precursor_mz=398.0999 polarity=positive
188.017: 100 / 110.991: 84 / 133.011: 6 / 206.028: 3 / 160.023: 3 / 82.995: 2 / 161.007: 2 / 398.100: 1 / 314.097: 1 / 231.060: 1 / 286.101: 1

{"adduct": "[M+H]+", "formula": "C20H19N3O2S2", "groups": "amide, benzene ring, thiophene, thiazole", "smiles": "O=C(c1ccsc1)N1CCCN(C(=O)c2ncsc2-c2ccccc2)CC1", "instrument": "Bruker timsTOF Pro 2", "collision_energy": "40 eV", "ccs": "189.5"}
